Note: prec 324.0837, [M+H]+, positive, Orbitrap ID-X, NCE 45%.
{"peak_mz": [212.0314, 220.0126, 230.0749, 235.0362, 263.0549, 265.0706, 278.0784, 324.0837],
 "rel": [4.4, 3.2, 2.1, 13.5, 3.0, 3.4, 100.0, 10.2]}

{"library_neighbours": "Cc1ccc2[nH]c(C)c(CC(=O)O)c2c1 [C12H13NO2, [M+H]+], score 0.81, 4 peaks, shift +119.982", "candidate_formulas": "C14H17N3O2S2 (+0.6 ppm), C11H13ClF3N5O (+1.1 ppm), C22H13NS (-1.4 ppm), C9H12F3N7OS (-3.7 ppm), C9H17F4N3OS2 (+4.7 ppm); 38 CHNOPSFCl formulas within 5 ppm", "formula": "C14H17N3O2S2", "rdbe": "8", "smiles": "S(C)c1nc(N(C)CC(=O)O)c2c3c(sc2n1)CCCC3"}
